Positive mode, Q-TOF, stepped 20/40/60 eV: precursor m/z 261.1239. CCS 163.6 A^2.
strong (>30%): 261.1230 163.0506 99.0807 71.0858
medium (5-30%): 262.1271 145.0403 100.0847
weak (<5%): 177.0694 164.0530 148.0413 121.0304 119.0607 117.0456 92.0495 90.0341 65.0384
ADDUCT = [M+H]+
FORMULA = C14H16N2O3
NAME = 3-[5-(2,2-dimethylpropyl)-1,2,4-oxadiazol-3-yl]benzoic acid
SMILES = CC(C)(C)Cc1nc(-c2cccc(C(=O)O)c2)no1
